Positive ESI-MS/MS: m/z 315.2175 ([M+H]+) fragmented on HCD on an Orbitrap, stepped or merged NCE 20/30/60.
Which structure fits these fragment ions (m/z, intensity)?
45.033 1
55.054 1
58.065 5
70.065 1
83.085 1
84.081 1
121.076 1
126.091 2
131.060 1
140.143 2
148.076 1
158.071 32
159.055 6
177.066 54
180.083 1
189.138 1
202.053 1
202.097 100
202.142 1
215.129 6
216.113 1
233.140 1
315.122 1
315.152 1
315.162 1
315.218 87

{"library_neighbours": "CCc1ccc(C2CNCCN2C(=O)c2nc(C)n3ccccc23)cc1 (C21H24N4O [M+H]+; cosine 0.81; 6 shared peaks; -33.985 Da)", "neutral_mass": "314.2107", "formula": "C18H26N4O", "name": "N-{2-[cyclohexyl(methyl)amino]ethyl}-7-methylimidazo[1,2-a]pyridine-2-carboxamide", "smiles": "Cc1ccn2cc(C(=O)NCCN(C)C3CCCCC3)nc2c1"}
